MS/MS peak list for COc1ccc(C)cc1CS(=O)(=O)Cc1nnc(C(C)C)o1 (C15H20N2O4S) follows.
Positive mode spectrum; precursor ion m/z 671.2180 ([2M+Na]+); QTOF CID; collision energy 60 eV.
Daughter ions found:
over 30%: 135.081. 5 to 30%: 105.070	107.085. up to 5%: 148.061	283.142.
Collision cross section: 251.5
